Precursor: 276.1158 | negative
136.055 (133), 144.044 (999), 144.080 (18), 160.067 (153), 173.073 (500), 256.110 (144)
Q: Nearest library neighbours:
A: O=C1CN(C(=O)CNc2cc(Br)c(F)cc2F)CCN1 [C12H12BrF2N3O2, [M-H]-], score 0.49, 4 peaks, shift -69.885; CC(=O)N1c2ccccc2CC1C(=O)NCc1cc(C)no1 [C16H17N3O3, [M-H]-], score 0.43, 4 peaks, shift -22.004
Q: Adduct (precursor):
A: [M-H]-
Q: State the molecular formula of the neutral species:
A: C14H16FN3O2
Q: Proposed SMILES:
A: O=C1CCC(C(=O)Nc2ccc3c(c2F)CCNC3)N1
Q: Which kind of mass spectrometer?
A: Bruker timsTOF Pro 2
Q: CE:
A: 40 eV
Q: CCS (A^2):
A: 180.9
